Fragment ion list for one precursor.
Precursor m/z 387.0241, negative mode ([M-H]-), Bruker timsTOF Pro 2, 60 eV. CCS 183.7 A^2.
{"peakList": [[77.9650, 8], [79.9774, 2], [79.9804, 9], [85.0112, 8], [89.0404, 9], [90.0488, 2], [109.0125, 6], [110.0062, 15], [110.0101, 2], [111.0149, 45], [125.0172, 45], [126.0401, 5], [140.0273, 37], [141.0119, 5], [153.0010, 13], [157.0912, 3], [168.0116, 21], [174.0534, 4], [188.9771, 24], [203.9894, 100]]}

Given [M-H]-, one obtains M = 387.0241 + 1.0073 = 388.0314 Da.
Taking C15H17ClN2O4S2 from the 234 candidates at 10 ppm (-1.2 ppm error, RDBE 8).
Fragments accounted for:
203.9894 C7H7ClNO2S-, loss of C8H9NO2S
168.0116 C7H6NO2S-, loss of C8H10ClNO2S
153.0010 C7H5O2S-, loss of C8H11ClN2O2S
111.0149 C5H5NS-, loss of C10H11ClNO4S
110.0062 C5H4NS-, loss of C10H12ClNO4S
89.0404 C7H5-, loss of C8H11ClN2O4S2
79.9804 H2NO2S-, loss of C15H14ClNO2S
Product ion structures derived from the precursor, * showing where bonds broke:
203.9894 *NS(=O)(=O)c1cc(*)c(Cl)c(C)c1
111.0149 *c1sc(C)nc1C
110.0062 *c1sc(C)nc1C
79.9804 *NS(*)(=O)=O
Taken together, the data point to Cc1nc(C)c(CCNS(=O)(=O)c2cc(C)c(Cl)c(C(=O)O)c2)s1 (C15H17ClN2O4S2).
